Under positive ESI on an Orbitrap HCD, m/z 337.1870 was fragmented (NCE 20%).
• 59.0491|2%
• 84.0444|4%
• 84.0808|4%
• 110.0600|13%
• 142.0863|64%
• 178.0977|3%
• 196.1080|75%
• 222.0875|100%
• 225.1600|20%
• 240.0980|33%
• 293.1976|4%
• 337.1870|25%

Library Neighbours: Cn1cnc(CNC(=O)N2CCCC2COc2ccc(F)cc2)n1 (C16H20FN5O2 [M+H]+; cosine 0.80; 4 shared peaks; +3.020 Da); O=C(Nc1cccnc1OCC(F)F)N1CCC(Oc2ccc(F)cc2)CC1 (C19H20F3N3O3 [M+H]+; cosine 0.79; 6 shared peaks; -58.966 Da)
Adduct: [M+H]+
Candidate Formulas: C16H24N4O4 (-0.1 ppm), C16H32O3S2 (+1.3 ppm), C16H30ClFN2S (-1.5 ppm), C18H31Cl2F (+3.1 ppm), C11H24F4N4O3 (+3.8 ppm); 14 CHNOPSFCl formulas within 5 ppm
Formula: C16H24N4O4
Diagnostic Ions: 84.0808 = tetrahydropyridinium (piperidine type)
Rdbe: 7
Smiles: CC1CN(C(=O)N2CCC(n3ccc(C(=O)O)n3)CC2)CC(C)O1
Name: 1-{1-[(2R,6S)-2,6-dimethylmorpholine-4-carbonyl]piperidin-4-yl}-1H-pyrazole-3-carboxylic acid
